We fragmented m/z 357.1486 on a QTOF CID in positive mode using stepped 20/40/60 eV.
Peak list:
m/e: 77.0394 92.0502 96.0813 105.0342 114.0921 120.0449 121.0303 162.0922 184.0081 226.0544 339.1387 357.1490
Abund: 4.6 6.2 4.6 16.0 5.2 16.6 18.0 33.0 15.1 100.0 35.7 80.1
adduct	[M+H]+
formula	C16H24N2O5S
smiles	O=C(c1ccc(S(=O)(=O)NC(C)C)cc1)N1CCC(CO)C(O)C1
